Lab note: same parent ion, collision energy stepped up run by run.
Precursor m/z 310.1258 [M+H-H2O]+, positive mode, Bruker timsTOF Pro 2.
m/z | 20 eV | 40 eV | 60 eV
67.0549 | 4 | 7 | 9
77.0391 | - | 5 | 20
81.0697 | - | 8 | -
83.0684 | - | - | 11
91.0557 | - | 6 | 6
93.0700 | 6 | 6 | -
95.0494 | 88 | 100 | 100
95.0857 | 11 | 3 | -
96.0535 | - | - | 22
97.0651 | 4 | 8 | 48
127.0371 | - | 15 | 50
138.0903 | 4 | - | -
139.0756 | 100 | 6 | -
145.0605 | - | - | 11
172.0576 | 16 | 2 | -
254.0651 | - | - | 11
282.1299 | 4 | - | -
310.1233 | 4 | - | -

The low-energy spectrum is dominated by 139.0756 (C8H11O2+), the high-energy spectrum by 95.0494 (C6H7O+).
FRAGMENTS	172.0576 C8H8F2NO+, 139.0756 C8H11O2+, 127.0371 C7H5F2+, 97.0651 C6H9O+, 95.0857 C7H11+, 95.0494 C6H7O+, 77.0391 C6H5+
FORMULA	C16H19F2NO4
SMILES	O=C(Cc1ccc(F)cc1F)NCC(C(=O)O)C1CCOCC1
